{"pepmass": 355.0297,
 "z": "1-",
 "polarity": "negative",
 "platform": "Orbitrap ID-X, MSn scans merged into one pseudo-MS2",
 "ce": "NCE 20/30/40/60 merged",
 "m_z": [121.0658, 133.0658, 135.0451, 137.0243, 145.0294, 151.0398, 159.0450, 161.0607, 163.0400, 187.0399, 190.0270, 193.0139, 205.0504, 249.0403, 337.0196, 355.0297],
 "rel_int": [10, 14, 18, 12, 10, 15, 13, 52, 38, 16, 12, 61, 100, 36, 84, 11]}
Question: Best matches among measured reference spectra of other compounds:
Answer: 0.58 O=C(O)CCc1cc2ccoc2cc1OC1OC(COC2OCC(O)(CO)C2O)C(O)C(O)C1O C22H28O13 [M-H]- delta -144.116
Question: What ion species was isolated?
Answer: [M-H]-
Question: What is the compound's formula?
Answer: C14H12O11
Question: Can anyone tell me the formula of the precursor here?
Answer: C14H11O11-
Question: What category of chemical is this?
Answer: Benzene and substituted derivatives
Question: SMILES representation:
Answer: O=C(O)CC(C(=O)O)C1c2c(cc(O)c(O)c2O)C(=O)OC1C(=O)O
Question: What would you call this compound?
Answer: (2R)-2-[(3S)-3-carboxy-5,6,7-trihydroxy-1-oxo-3,4-dihydro-1H-2-benzopyran-4-yl]butanedioic acid
Question: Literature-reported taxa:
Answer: Phyllanthus emblica, Terminalia chebula, Terminalia citrina
